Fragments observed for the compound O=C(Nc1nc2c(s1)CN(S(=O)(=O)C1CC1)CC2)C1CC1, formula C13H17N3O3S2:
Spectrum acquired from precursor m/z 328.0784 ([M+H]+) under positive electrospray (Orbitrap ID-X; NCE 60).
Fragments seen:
Big peaks (above 30% of base peak)	127.032
Mid-size peaks (5-30%)	41.038 69.033 139.032 260.052
Small peaks (below 5%)	100.021 128.040 134.027 154.043 155.051
